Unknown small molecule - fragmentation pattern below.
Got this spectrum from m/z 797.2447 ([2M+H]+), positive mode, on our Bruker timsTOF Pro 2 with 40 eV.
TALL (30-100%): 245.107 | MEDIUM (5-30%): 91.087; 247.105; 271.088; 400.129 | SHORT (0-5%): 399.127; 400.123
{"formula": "C15H22N6O3S2", "groups": "alcohol, urea, thiazole", "smiles": "Cc1nc(NC(=O)NCC(O)CNC(=O)Nc2nc(C)c(C)s2)sc1C"}
